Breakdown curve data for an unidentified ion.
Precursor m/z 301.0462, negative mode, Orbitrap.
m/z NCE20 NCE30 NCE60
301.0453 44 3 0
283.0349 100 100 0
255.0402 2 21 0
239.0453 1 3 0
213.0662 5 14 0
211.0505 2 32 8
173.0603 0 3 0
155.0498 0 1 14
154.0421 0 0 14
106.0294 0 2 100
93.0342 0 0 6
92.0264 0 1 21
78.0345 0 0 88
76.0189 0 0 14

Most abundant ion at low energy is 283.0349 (C14H7N2O5-); at high energy it is 106.0294 (C6H4NO-).
Name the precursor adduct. [M-H]-. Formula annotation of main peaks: 283.0349 C14H7N2O5-, 255.0402 C13H7N2O4-, 213.0662 C12H9N2O2-, 211.0505 C12H7N2O2-, 106.0294 C6H4NO-, 92.0264 C6H4O-. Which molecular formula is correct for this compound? C14H10N2O6. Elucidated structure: N(=Nc1ccc(O)c(C(=O)O)c1)c1ccc(O)c(C(=O)O)c1. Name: Olsalazine.
